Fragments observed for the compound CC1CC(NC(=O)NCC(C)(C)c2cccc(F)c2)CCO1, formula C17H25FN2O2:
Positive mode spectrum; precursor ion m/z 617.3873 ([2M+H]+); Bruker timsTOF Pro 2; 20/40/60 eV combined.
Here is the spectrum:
309.1974 (100), 250.1803 (27)
116.1055 (22), 159.1107 (4)
CCS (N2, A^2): 249.9
